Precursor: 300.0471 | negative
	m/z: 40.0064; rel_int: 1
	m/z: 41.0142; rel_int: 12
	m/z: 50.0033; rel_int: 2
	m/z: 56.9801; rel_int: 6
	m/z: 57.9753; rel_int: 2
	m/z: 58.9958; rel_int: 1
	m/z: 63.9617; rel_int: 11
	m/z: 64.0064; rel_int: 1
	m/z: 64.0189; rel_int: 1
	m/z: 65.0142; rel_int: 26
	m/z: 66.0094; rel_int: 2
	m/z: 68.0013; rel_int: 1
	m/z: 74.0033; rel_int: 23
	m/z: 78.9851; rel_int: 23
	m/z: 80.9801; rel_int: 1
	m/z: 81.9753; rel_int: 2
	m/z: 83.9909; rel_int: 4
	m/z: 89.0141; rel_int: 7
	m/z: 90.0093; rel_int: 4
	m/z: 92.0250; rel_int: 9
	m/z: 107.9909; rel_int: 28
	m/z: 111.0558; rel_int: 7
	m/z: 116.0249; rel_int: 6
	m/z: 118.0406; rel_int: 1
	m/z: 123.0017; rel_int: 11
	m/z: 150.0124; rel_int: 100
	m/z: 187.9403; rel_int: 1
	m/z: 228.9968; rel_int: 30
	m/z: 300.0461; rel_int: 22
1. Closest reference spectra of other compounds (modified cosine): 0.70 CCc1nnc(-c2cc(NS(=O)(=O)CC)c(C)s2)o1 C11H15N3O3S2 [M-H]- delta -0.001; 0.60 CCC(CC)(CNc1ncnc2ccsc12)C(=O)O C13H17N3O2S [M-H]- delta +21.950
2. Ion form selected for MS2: [M-H]-
3. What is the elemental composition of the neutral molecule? C11H15N3O3S2
4. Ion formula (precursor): C11H14N3O3S2-
5. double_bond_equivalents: 6
6. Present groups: sulfonamide; thiophene
7. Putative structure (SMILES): Cc1sc(-c2nnc(C(C)C)o2)cc1NS(C)(=O)=O
8. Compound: N-{2-METHYL-5-[5-(PROPAN-2-YL)-1,3,4-OXADIAZOL-2-YL]THIOPHEN-3-YL}METHANESULFONAMIDE
9. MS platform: Orbitrap ID-X, MSn scans merged into one pseudo-MS2
10. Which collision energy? NCE 20/30/40/60 merged
